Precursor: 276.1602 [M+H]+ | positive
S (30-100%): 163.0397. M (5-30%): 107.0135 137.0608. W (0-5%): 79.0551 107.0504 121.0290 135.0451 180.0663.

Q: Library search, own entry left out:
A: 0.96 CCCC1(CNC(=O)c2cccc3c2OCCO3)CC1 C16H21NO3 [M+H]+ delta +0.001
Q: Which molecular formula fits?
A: C16H21NO3
Q: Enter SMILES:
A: CC(C)C1(CNC(=O)c2cccc3c2OCCO3)CC1
Q: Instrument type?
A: Bruker timsTOF Pro 2
Q: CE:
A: 40 eV
